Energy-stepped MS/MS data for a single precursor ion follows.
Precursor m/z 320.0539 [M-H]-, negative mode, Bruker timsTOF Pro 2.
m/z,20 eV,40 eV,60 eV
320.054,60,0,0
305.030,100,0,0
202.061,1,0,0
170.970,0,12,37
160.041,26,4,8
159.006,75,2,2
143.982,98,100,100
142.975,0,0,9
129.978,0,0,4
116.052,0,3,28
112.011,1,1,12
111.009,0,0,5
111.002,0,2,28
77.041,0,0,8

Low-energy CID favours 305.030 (C13H11N3O2S2-), whereas high-energy CID favours 143.982 (C4H4N2S2-).
{"fragments": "305.030 C13H11N3O2S2-; 170.970 C5H3N2OS2-; 160.041 C9H6NO2-; 159.006 C5H7N2S2-; 143.982 C4H4N2S2-; 112.011 C4H4N2S-; 111.002 C4H3N2S-", "formula": "C14H15N3O2S2", "name": "N-[4-methyl-5-(methylsulfanyl)-1,3-thiazol-2-yl]-2-(phenylformamido)acetamide", "smiles": "c1ccccc1C(=O)NCC(=O)Nc1nc(C)c(SC)s1"}
